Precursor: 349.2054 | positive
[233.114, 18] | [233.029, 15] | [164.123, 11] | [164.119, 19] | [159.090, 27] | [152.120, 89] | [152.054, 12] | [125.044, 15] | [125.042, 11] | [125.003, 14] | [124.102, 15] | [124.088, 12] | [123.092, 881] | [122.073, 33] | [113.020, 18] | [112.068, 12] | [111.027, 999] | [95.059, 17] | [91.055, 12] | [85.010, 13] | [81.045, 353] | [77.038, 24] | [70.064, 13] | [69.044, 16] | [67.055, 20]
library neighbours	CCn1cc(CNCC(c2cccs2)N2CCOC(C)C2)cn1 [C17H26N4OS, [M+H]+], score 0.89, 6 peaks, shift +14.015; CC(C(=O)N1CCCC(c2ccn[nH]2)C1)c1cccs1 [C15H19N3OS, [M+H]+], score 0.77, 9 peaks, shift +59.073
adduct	[M+H]+
candidate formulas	C18H28N4OS (-0.7 ppm), C12H27F3N4O4 (-0.9 ppm), C15H26F2N4O3 (+2.4 ppm), C18H25FN4O2 (+5.7 ppm), C21H24N4O (+8.9 ppm); 31 CHNOPSFCl formulas within 10 ppm
formula	C18H28N4OS
precursor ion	C18H29N4OS+
fragments	152.120 C8H14N3+; 123.092 C7H11N2+; 122.073 C6H8N3+; 111.027 C6H7S+; 81.045 C4H5N2+
groups	secondary amine; tertiary amine; morpholine; thiophene; pyrazole
name	[2-(5-methylthiophen-2-yl)-2-(morpholin-4-yl)ethyl][(1-propyl-1H-pyrazol-4-yl)methyl]amine
smiles	CCCn1cc(CNCC(c2ccc(C)s2)N2CCOCC2)cn1
instrument	Bruker timsTOF Pro 2
collision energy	40 eV
ccs	182.3
